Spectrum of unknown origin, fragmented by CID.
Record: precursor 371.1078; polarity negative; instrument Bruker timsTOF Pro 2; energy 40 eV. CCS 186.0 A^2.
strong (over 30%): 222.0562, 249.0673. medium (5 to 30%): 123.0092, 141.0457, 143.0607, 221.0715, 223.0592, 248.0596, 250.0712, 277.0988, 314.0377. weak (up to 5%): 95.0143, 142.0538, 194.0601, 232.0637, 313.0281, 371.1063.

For [M-H]- the neutral molecule weighs 371.1078 + 1.0073 = 372.1151.
Elemental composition C19H20N2O4S (+1.9 ppm, RDBE 11), picked from 128 formulas within 10 ppm.
Candidate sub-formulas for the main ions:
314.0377 C15H10N2O4S-, loss of C4H9
313.0281 C15H9N2O4S-, loss of C4H10
232.0637 C9H14NO4S-, loss of C10H5N
143.0607 C9H7N2-, loss of C10H12O4S
141.0457 C9H5N2-, loss of C10H14O4S
Product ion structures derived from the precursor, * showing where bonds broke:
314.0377 *Oc1ccc(O*)c(S(=O)(=O)Nc2cnc3ccccc3c2)c1
313.0281 *Oc1ccc(O*)c(S(=O)(=O)Nc2cnc3ccccc3c2)c1
143.0607 *Nc1cnc2ccccc2c1
141.0457 *Nc1cnc2ccccc2c1
Identity: 2,5-diethoxy-N-(quinolin-3-yl)benzene-1-sulfonamide, C19H20N2O4S, structure CCOc1ccc(OCC)c(S(=O)(=O)Nc2cnc3ccccc3c2)c1.
